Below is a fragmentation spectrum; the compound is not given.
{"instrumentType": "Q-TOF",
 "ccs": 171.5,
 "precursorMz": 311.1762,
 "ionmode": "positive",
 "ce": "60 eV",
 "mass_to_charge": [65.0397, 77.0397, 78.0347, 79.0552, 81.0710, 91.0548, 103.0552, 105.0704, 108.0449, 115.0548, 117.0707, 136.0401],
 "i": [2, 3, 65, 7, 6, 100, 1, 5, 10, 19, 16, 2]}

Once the [M+H]+ adduct is accounted for, M = 311.1762 - 1.0073 = 310.1689 Da.
Entry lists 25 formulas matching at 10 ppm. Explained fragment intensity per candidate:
C16H23FN2O3 -1.1 ppm, 65%
C19H22N2O2 +2.6 ppm, 64%
C12H19FN8O +7.5 ppm, 64%
C16H26N2O2S -8.3 ppm, 64%
Coverage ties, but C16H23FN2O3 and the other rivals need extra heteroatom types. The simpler C19H22N2O2 is right (+2.6 ppm; RDBE 10).
Diagnostic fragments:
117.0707 C9H9+, loss of C10H14N2O2
115.0548 C9H7+, loss of C10H16N2O2
108.0449 C6H6NO+, loss of C13H17NO
91.0548 C7H7+, loss of C12H16N2O2
81.0710 C6H9+, loss of C13H14N2O2
79.0552 C6H7+, loss of C13H16N2O2
78.0347 C5H4N+, loss of C14H19NO2
Candidate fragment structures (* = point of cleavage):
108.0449 *c1ncccc1OC
81.0710 *C(C)C1(*)CCC1
79.0552 *c1ccccc1
78.0347 *c1cccnc1*
Compound: COc1cccnc1C(=O)NC(C)C1(c2ccccc2)CCC1; Formula: C19H22N2O2
Isomeric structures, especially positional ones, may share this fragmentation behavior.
